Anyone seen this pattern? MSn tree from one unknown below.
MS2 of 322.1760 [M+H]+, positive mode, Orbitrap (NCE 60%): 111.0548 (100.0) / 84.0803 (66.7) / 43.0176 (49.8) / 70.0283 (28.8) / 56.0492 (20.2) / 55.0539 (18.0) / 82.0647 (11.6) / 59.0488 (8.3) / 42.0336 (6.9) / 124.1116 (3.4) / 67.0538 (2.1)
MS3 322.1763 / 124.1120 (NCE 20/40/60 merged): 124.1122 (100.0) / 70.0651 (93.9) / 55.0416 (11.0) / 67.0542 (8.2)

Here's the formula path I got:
C16H24N3O4+, minus C8H10N2O4 gives C8H14N+
formula	C16H23N3O4
smiles	CC(=O)OC(C)(C)C(=O)N1CCC(Oc2ccnc(C)n2)CC1
